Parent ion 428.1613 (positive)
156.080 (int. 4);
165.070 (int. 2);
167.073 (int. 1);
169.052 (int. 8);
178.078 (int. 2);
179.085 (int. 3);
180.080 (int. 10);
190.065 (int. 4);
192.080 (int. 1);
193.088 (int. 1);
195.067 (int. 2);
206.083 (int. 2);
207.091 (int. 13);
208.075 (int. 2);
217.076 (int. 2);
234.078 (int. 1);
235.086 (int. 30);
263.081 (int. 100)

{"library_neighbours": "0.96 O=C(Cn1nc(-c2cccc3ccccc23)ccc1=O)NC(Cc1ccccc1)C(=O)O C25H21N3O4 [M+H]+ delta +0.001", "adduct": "[M+H]+", "formula": "C25H21N3O4", "fragments": "263.081 C16H11N2O2+, 235.086 C15H11N2O+, 207.091 C14H11N2+", "smiles": "O=C(Cn1nc(-c2ccc3ccccc3c2)ccc1=O)NC(Cc1ccccc1)C(=O)O", "instrument": "Orbitrap ID-X", "collision_energy": "stepped or merged NCE 15/20/60"}
